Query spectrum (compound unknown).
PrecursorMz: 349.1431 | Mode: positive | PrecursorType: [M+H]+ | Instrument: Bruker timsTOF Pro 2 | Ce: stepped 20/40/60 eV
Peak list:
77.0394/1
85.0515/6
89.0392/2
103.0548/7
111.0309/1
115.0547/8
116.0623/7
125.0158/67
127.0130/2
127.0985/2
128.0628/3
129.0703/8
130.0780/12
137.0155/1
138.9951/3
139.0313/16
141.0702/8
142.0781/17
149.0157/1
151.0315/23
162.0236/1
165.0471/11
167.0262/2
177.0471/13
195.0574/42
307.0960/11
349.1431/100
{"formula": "C17H21ClN4O2", "name": "4-(2-chlorophenyl)-N-[1-(propan-2-yl)-1H-1,2,4-triazol-5-yl]oxane-4-carboxamide", "smiles": "C1CC(C(=O)Nc2ncnn2C(C)C)(c2ccccc2Cl)CCO1"}
